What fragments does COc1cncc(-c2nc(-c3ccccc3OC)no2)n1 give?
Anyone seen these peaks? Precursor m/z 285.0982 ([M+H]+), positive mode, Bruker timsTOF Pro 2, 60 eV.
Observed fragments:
- 66.022/6 (C3H2N2+)
- 79.030/30 (C4H3N2+)
- 81.046/4 (C4H5N2+)
- 82.030/33
- 109.040/100 (C5H5N2O+)
- 127.051/3
CCS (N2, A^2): 158.4
